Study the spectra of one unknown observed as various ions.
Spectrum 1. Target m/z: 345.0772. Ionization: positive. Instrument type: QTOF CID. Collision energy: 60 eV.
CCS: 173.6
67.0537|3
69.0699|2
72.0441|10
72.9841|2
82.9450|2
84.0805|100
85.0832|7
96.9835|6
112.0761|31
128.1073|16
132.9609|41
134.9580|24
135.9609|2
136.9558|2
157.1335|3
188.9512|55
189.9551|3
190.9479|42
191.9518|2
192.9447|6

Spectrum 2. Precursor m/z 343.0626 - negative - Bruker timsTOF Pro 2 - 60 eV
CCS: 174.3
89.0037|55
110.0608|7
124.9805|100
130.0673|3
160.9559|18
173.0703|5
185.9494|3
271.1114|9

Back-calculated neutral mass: 344.0699 from 345.0772 as [M+H]+; 344.0699 from 343.0626 as [M-H]-.
Formula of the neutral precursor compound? C15H18Cl2N2O3
Give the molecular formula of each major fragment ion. from the [M-H]- precursor, 160.9559 C6H3Cl2O-, 124.9805 C6H2ClO-, 110.0608 C6H8NO-, 89.0037 C6HO-
What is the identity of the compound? 1-(2,4-dichloro-6-hydroxybenzoyl)-N,N-dimethylpiperidine-3-carboxamide
Top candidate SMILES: CN(C)C(=O)C1CCCN(C(=O)c2c(O)cc(Cl)cc2Cl)C1
